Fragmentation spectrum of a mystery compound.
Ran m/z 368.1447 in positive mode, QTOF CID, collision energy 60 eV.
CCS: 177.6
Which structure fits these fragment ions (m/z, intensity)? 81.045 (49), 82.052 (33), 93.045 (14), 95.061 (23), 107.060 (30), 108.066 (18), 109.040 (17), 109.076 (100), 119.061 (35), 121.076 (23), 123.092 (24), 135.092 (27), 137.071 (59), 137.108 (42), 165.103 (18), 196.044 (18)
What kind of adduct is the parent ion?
[M+H]+
Write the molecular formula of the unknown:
C15H16F3N7O
Proposed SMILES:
CCn1ccnc1C1OCCC1Nc1ccc2nnc(C(F)(F)F)n2n1
